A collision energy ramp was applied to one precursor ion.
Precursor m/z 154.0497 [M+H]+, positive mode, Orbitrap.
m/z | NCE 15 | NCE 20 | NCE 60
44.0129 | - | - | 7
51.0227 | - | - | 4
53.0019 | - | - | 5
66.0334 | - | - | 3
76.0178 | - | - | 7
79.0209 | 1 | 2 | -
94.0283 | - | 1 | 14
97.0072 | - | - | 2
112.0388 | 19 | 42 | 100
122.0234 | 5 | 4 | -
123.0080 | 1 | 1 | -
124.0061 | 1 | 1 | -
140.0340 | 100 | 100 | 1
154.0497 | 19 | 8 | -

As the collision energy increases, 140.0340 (C6H6NO3+) gives way to 112.0388 (C5H6NO2+) as the dominant ion.
Candidate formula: C7H7NO3. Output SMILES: COC(=O)c1ccc(O)cn1.
